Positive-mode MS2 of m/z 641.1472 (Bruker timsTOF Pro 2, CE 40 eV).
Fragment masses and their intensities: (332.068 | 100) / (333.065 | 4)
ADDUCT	[2M+Na]+
FORMULA	C13H15N3O4S
